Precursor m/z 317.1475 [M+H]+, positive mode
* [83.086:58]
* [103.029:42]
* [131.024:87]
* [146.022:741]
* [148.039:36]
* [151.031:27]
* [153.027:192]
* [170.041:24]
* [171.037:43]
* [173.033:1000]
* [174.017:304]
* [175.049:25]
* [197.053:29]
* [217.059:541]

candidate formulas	C15H19F3N2O2 (+1.1 ppm), C9H21FN4O7 (+2.5 ppm), C10H26ClN4O3P (-9.1 ppm); 42 CHNOPSFCl formulas within 10 ppm
formula	C15H19F3N2O2
precursor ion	C15H20F3N2O2+
fragments	217.059 C9H8F3N2O+; 174.017 C7H3F3NO+; 173.033 C7H4F3N2+; 146.022 C6H3F3N+; 131.024 C7H3N2O+
smiles	O=C(NCCOC1CCCCC1)c1ncccc1C(F)(F)F
instrument	Bruker timsTOF Pro 2
collision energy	40 eV
ccs	167.1
